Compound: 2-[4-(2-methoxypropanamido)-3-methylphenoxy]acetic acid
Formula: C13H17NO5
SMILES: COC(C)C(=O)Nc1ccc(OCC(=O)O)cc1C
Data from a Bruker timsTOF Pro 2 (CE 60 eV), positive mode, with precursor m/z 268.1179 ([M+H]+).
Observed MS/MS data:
<mz>77.039</mz><i>449</i>; <mz>79.055</mz><i>248</i>;
<mz>89.039</mz><i>135</i>; <mz>90.047</mz><i>229</i>;
<mz>91.055</mz><i>348</i>; <mz>93.058</mz><i>205</i>;
<mz>103.054</mz><i>214</i>; <mz>105.070</mz><i>293</i>;
<mz>106.066</mz><i>418</i>; <mz>115.055</mz><i>229</i>;
<mz>117.058</mz><i>1000</i>; <mz>119.073</mz><i>201</i>;
<mz>120.081</mz><i>296</i>; <mz>122.061</mz><i>140</i>;
<mz>130.066</mz><i>300</i>; <mz>132.081</mz><i>204</i>;
<mz>133.053</mz><i>239</i>; <mz>134.061</mz><i>166</i>;
<mz>148.076</mz><i>285</i>; <mz>149.084</mz><i>172</i>
